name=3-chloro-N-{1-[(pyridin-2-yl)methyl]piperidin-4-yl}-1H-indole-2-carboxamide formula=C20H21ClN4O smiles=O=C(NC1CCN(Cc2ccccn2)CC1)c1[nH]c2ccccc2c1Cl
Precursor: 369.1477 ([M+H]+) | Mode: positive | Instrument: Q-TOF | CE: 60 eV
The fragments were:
{68.0496, 18} C4H6N+,
{83.0730, 12} C5H9N+,
{92.0496, 100} C6H6N+,
{93.0569, 33} C6H7N+,
{117.0574, 13} C8H7N+,
{121.0761, 44} C7H9N2+,
{122.9999, 14},
{144.0810, 14} C10H10N+,
{150.0108, 34} C8H5ClN+,
{178.0060, 61} C9H5ClNO+
